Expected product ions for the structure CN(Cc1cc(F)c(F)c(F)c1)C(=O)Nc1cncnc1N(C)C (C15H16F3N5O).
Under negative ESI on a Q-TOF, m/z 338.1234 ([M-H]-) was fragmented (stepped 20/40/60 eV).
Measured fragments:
"Peak m/z","Int.","Ion"
"338.123","999","C15H15F3N5O-"
"131.012","887","C6H2F3-"
"111.005","564","C6HF2-"
"293.065","126","C13H8F3N4O-"
"278.042","88","C12H5F3N4O-"
"90.999","64","C6F-"
"174.053","55","C8H7F3N-"
"163.062","42","C7H7N4O-"
"172.038","27","C8H5F3N-"
